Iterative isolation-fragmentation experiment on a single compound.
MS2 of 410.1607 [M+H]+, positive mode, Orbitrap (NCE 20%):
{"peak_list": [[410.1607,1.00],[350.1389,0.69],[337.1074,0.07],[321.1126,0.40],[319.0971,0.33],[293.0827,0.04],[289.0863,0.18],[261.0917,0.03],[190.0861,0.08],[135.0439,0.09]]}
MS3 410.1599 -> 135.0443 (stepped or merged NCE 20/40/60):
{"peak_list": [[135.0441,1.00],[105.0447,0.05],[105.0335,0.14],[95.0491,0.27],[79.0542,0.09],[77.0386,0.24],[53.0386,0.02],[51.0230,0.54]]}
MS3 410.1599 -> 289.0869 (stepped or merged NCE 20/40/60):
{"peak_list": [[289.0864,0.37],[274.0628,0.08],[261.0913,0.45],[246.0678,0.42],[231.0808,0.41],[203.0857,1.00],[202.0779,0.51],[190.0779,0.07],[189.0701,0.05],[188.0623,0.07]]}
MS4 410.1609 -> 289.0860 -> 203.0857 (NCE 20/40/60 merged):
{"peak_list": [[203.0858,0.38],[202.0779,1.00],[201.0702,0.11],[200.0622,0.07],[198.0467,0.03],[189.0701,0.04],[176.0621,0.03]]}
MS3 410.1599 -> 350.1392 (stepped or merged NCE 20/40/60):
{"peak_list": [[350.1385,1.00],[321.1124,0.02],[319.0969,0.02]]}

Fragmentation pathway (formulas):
C23H24NO6+ -(C15H17NO4)-> C8H7O2+
C23H24NO6+ -(C4H11NO3)-> C19H13O3+
C23H24NO6+ -(C2H4O2)-> C21H20NO4+
Formula: C23H23NO6
Class: Hexahydrobenzophenanthridine alkaloids
Name: Acetylcorynoline
Smiles: CC(=O)OC1Cc2cc3c(cc2C2N(C)Cc4c(ccc5c4OCO5)C12C)OCO3
Main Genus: Corydalis
